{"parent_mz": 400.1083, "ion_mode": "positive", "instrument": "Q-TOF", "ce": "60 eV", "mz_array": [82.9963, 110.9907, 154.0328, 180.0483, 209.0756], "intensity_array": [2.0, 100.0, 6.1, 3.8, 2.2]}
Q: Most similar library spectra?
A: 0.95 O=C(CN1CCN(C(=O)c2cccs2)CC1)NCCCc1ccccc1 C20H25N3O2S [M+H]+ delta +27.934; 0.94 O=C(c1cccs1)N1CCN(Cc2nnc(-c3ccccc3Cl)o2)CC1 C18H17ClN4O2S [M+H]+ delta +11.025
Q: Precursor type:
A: [M+H]+
Q: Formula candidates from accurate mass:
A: C12H22ClF4N3O3S (+0.9 ppm), C18H17N5O4S (+2.3 ppm), C14H23ClFN3O5S (-5.2 ppm); 177 CHNOPSFCl formulas within 10 ppm
Q: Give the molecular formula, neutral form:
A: C18H17N5O4S
Q: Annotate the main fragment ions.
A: 180.0483 C9H10NOS+, 154.0328 C7H8NOS+, 110.9907 C5H3OS+
Q: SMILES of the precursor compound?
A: O=C(c1cccs1)N1CCN(Cc2nnc(-c3ccc([N+](=O)[O-])cc3)o2)CC1
